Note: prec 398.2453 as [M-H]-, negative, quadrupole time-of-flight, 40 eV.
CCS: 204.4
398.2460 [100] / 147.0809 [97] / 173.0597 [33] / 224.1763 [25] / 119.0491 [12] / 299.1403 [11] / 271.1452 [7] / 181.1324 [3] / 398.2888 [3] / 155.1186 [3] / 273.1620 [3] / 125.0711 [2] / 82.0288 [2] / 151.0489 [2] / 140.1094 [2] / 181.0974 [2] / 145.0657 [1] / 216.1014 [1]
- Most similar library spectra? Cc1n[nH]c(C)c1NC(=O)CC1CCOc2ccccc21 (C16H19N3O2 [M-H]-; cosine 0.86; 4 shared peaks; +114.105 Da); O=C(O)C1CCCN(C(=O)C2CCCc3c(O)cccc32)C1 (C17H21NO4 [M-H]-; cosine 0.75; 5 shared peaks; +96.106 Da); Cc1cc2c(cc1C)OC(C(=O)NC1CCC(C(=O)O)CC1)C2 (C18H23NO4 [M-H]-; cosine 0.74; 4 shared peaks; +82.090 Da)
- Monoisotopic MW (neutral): 399.2522
- Molecular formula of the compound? C23H33N3O3
- Groups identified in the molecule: amide, phenol, tertiary amine, benzene ring, piperazine
- Output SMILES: C1CCCC(NC(=O)CN2CCN(C(=O)C3CCCc4c(O)cccc43)CC2)C1
